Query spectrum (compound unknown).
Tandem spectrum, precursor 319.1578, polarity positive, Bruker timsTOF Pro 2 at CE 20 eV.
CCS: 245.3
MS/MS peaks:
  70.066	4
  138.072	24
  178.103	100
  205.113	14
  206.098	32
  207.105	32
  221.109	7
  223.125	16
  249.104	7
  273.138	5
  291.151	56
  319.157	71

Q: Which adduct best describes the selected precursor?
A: [M+H]+
Q: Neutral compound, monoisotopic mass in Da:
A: 318.1492
Q: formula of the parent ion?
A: C16H20FN4O2+
Q: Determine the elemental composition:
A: C16H19FN4O2
Q: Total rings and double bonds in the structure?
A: 9
Q: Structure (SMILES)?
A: Cc1cc(F)ccc1N1CCCC(n2cc(CCO)nn2)C1=O
